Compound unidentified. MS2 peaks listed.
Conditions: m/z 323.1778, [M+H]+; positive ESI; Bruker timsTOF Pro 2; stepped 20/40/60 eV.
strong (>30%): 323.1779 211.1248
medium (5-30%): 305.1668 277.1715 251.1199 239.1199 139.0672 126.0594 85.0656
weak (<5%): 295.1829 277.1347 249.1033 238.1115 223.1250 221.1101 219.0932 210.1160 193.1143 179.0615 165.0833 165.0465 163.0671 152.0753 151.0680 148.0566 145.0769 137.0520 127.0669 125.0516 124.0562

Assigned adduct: [M+H]+. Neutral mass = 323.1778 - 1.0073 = 322.1705 Da.
Filtering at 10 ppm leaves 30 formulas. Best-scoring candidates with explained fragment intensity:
C18H27O3P +2.3 ppm, 89%
C17H23FN2O3 +3.9 ppm, 94%
C11H24FN6O2P +7.1 ppm, 90%
C12H26N4O4S +9.5 ppm, 92%
Fragment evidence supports C17H23FN2O3 and C12H26N4O4S equally; accepted formula C17H23FN2O3 at +3.9 ppm with RDBE 7.
Top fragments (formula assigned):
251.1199 C13H16FN2O2+, loss of C4H8O
239.1199 C12H16FN2O2+, loss of C5H8O
211.1248 C11H16FN2O+, loss of C6H8O2
126.0594 C6H7FN2+, loss of C11H17O3
85.0656 C5H9O+, loss of C12H15FN2O2
Explained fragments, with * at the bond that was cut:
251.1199 *CNc1ccc(NC(=O)C2CCCCO2)cc1F
211.1248 *Nc1ccc(NCC2CCCO2)c(F)c1
126.0594 *Nc1ccc(N*)c(F)c1
Hence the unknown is O=C(Nc1ccc(NCC2CCCO2)c(F)c1)C1CCCCO1, corresponding to C17H23FN2O3.
